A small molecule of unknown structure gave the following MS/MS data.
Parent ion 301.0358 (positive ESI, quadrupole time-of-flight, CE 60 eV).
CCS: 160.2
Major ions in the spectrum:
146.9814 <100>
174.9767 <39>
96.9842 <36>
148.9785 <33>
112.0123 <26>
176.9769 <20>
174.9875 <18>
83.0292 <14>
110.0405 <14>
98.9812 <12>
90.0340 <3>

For [M+H]+ the neutral molecule weighs 301.0358 - 1.0073 = 300.0285.
Formula: C13H8ClF3N2O, +2.7 ppm, RDBE 9 (one of 70 candidates at 10 ppm).
Product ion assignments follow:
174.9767 C7H2ClF2O+, loss of C6H7FN2
112.0123 C6H2F2+, loss of C7H7ClFN2O
110.0405 C6H5FN+, loss of C7H4ClF2NO
90.0340 C6H4N+, loss of C7H5ClF3NO
Substructures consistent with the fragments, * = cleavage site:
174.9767 *C(=O)c1ccc(F)c(Cl)c1F
112.0123 *c1ccc(F)c(*)c1F
110.0405 *Cc1ncccc1F
90.0340 *Cc1ncccc1*
Our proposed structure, O=C(NCc1ncccc1F)c1ccc(F)c(Cl)c1F, matches the formula C13H8ClF3N2O.
